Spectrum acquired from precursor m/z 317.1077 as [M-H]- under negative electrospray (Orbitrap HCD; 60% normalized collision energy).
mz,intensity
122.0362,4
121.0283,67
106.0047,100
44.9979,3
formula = C15H18N4O2S
fragments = 122.0362 C5H4N3O-; 121.0283 C5H3N3O-; 106.0047 C4N3O-
smiles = n1c(C)oc(NCC(c2cccs2)N2CCOCC2)c1C#N
